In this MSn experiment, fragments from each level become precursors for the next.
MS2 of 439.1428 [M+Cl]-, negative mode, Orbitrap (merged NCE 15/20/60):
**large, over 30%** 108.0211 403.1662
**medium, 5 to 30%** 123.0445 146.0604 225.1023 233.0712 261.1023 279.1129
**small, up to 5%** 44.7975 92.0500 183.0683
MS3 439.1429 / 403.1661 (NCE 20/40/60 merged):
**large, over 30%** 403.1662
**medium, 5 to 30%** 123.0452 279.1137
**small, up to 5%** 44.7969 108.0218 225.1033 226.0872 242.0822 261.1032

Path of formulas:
C24H24ClN2O4-, minus ClH gives C24H23N2O4-
formula	C24H24N2O4
smiles	c1ccccc1CNC(=O)c1ccccc1NC(=O)C(C)Oc1ccc(OC)cc1
name	N-benzyl-2-{[2-(4-methoxyphenoxy)propanoyl]amino}benzamide
